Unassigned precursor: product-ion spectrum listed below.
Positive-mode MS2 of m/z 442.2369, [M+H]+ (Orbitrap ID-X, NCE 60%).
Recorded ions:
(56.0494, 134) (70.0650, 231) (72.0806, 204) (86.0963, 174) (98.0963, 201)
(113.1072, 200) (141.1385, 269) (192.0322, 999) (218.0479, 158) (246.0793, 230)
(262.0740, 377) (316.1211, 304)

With [M+H]+ as the ion type, we get M = 442.2369 - 1.0073 = 441.2296.
5 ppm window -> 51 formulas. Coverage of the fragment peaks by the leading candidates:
C24H32ClN5O +0.2 ppm, 100%
C21H35N3O5S -0.3 ppm, 100%
C23H32N5O2P +0.6 ppm, 100%
On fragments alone C24H32ClN5O and C21H35N3O5S are a draw. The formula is C24H32ClN5O (+0.2 ppm, RDBE 11).
What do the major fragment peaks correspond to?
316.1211 C17H19ClN3O+, loss of C7H14N2
262.0740 C13H13ClN3O+, loss of C11H20N2
192.0322 C9H7ClN3+, loss of C15H26N2O
141.1385 C8H17N2+, loss of C16H16ClN3O
70.0650 C4H8N+, loss of C20H25ClN4O
The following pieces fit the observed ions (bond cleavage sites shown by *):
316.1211 *CC#CCOC1CCN(c2ncnc3ccc(Cl)cc23)CC1
262.0740 *OC1CCN(c2ncnc3ccc(Cl)cc23)CC1
141.1385 *CN1CCN(C(C)C)CC1
Answer: 6-chloro-4-[4-({4-[4-(propan-2-yl)piperazin-1-yl]but-2-yn-1-yl}oxy)piperidin-1-yl]quinazoline; C24H32ClN5O; CC(C)N1CCN(CC#CCOC2CCN(c3ncnc4ccc(Cl)cc34)CC2)CC1
